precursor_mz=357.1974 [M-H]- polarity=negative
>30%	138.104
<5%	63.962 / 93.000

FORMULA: C16H30N4O3S
SMILES: C(CS(=O)(=O)CC)NC(=O)Nc1cc(C(C)(C)C)nn1C(C)(C)C
INSTRUMENT: Bruker timsTOF Pro 2
COLLISION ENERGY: 60 eV
CCS: 192.3
